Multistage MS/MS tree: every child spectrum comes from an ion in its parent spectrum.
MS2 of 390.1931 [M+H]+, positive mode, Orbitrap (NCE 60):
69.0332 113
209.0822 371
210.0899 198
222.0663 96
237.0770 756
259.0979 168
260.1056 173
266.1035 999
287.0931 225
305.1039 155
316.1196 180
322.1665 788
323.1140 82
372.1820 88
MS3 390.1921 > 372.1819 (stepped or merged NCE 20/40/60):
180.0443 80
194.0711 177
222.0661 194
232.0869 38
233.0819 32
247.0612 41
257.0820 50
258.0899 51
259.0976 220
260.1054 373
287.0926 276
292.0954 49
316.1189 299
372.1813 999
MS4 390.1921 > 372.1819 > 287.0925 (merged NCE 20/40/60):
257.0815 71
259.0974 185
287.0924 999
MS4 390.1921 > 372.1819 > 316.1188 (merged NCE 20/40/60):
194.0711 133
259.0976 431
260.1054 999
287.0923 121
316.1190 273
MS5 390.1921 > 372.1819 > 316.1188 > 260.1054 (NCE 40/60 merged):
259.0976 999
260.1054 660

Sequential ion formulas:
C22H24N5O2+ -(H2O)-> C22H22N5O+ -(C5H11N)-> C17H11N4O+
C22H24N5O2+ -(H2O)-> C22H22N5O+ -(C4H8)-> C18H14N5O+ -(C2H2NO)-> C16H12N4+
1. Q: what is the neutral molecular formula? C22H23N5O2
2. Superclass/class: Pyridines and derivatives / Phenylpyridines
3. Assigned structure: C1CC1C(=O)Nc1nc2cccc(-c3ccc(C(=O)N4CC(C)(C)C4)cc3)n2n1
4. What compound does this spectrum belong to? Solcitinib
